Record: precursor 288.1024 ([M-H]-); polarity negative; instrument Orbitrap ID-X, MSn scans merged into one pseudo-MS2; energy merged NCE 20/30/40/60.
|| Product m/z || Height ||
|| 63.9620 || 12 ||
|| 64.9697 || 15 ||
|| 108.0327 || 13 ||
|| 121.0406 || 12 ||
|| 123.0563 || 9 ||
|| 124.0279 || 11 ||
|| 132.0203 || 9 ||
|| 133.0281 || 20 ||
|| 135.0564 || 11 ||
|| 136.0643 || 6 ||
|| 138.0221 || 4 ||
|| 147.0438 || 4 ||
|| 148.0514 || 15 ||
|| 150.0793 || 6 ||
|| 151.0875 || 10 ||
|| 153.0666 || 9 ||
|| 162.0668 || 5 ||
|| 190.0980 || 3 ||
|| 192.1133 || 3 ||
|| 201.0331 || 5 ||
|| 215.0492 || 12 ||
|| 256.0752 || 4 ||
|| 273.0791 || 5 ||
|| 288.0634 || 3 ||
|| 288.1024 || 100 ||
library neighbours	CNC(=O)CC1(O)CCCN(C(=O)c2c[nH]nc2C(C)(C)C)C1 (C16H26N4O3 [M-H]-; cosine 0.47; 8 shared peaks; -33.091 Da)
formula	C11H19N3O4S
fragments	215.0492 C8H11N2O3S-; 135.0564 C7H7N2O-; 121.0406 C6H5N2O-; 64.9697 HO2S-; 63.9620 O2S-
rdbe	4
groups	methoxy; sulfonamide; pyridine
smiles	CCNS(=O)(=O)c1cc(OC)ncc1NCCOC
